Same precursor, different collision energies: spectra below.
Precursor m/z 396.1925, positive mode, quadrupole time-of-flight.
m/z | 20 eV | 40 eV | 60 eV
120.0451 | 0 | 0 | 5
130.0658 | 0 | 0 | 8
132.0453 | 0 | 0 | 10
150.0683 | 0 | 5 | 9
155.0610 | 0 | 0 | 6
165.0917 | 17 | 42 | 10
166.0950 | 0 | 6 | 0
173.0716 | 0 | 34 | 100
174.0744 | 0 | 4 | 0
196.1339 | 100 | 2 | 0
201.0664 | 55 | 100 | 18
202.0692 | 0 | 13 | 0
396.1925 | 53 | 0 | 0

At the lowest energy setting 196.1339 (C11H18NO2+) is the base peak; at the highest, 173.0716 (C10H9N2O+) is.
Adduct	[M+H]+
Fragments	201.0664 C11H9N2O2+; 196.1339 C11H18NO2+; 173.0716 C10H9N2O+; 165.0917 C10H13O2+
Formula	C22H25N3O4
Smiles	COc1ccc(CCN(C)C(=O)CCc2nc3ccccc3c(=O)[nH]2)cc1OC
